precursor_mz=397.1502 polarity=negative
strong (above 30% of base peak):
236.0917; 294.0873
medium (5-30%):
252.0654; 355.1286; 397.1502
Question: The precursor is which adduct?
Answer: [M-H]-
Question: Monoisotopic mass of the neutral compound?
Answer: 398.1590
Question: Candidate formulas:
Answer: C17H28F2O6S (0.0 ppm), C25H28Cl2 (+1.7 ppm), C15H26Cl2F2N6 (+2.7 ppm), C20H22N4O5 (-3.9 ppm); 65 CHNOPSFCl formulas within 5 ppm
Question: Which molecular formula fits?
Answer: C20H22N4O5
Question: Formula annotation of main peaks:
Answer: 294.0873 C16H12N3O3-, 236.0917 C12H14NO4-
Question: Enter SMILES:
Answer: CN(C)C(=O)COC(=O)Cc1ccc(OC(=O)c2ccc(N=C(N)N)cc2)cc1
Question: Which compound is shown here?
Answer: Camostat Mesilate
Question: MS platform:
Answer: Orbitrap ID-X
Question: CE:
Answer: NCE 20%
